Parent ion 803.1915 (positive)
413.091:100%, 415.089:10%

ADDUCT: [2M+Na]+
NEUTRAL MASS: 390.1007
FORMULA: C17H16ClFN6O2
INSTRUMENT: Bruker timsTOF Pro 2
COLLISION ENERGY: stepped 20/40/60 eV
CCS: 279.7
